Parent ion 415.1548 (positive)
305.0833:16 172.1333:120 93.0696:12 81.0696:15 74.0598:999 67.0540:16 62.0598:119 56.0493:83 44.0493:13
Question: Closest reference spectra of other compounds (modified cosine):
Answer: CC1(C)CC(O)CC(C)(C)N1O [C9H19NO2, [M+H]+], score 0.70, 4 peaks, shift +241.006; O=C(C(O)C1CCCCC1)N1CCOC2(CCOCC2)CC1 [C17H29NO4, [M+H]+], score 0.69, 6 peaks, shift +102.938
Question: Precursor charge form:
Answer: [M+H]+
Question: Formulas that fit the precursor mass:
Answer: C20H28Cl2N2O3 (-0.4 ppm), C18H24ClFN4O4 (+1.2 ppm), C13H23N10O2PS (+2.8 ppm), C11H26F3N4O7P (-3.9 ppm), C16H21ClF2N8O (-4.8 ppm); 86 CHNOPSFCl formulas within 5 ppm
Question: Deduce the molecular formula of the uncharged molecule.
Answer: C20H28Cl2N2O3
Question: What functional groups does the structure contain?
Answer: urea; benzene ring; aryl chloride
Question: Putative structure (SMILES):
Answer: CC(C)(CNC(=O)N1CCOC2(CCOCC2)CC1)c1ccc(Cl)c(Cl)c1
Question: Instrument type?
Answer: Orbitrap ID-X
Question: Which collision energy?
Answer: 30% (normalized)
